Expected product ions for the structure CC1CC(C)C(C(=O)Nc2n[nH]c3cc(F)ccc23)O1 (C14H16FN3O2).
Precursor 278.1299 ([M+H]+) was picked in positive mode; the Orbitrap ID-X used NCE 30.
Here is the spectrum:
major:
43.018 [C2H3O+]	99.080 [C6H11O+]	152.062 [C7H7FN3+]
